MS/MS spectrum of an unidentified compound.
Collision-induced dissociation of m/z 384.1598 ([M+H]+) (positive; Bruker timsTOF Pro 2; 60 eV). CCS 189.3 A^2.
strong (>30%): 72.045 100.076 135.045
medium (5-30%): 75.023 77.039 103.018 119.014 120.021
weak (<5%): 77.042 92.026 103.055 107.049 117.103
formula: C17H25N3O5S
smiles: CCN(CC)C(=O)N1CCN(S(=O)(=O)c2cccc(C(=O)OC)c2)CC1
